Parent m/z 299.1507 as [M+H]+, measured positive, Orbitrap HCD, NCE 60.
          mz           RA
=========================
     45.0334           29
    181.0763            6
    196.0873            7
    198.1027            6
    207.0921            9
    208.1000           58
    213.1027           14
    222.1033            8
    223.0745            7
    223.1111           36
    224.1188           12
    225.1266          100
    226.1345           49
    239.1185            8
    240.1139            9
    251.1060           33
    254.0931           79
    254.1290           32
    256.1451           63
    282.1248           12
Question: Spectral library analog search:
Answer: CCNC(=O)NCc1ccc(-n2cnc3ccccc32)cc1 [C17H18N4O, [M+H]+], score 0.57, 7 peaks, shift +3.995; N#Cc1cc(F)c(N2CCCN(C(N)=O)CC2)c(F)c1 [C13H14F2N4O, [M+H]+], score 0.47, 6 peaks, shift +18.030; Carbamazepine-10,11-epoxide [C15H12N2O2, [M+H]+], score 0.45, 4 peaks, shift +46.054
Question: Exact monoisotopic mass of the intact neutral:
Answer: 298.1430
Question: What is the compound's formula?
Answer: C16H18N4O2
Question: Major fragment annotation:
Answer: 256.1451 C15H18N3O+, 254.0931 C14H12N3O2+, 208.1000 C14H12N2+
Question: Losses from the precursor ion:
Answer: CHNO (isocyanic acid) to 256.1451
Question: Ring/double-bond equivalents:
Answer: 10
Question: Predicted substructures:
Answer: methoxy, urea, pyridine
Question: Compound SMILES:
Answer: COCc1cncc(-c2cnc3c(c2)CCCN3C(N)=O)c1
